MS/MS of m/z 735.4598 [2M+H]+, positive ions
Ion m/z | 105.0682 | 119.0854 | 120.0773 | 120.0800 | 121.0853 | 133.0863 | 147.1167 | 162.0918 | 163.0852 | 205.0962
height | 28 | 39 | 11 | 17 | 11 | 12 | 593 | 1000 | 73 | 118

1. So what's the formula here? C22H29N3O2
2. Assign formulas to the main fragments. 205.0962 C11H13N2O2+, 163.0852 C9H11N2O+, 162.0918 C10H12NO+, 147.1167 C11H15+, 119.0854 C9H11+
3. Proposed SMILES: c1ccc(C(C)NC(=O)NC(C)c2ccc(C(C)C)cc2)cc1NC(C)=O
4. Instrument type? Bruker timsTOF Pro 2
5. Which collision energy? 60 eV
6. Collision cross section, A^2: 278.6
